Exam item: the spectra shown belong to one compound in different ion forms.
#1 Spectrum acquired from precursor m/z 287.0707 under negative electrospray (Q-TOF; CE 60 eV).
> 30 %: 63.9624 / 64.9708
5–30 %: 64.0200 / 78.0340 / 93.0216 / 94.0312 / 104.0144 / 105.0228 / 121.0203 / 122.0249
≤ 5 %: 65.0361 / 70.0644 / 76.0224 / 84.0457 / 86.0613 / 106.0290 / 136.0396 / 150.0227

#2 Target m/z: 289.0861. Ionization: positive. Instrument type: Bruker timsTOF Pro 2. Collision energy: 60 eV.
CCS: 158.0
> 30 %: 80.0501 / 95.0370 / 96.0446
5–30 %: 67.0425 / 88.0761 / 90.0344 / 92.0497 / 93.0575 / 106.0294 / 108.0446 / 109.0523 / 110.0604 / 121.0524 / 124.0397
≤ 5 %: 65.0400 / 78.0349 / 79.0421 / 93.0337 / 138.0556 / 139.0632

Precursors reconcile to 288.0780 from 287.0707 as [M-H]-, 288.0788 from 289.0861 as [M+H]+.
Question: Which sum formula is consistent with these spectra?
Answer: C11H16N2O5S
Question: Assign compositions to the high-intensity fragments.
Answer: from the [M-H]- precursor, 94.0312 C5H4NO-, 93.0216 C5H3NO-, 78.0340 C5H4N-, 64.9708 HO2S-, 63.9624 O2S-
Question: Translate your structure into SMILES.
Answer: COc1cccc(NS(=O)(=O)N2CCOCC2)c1O
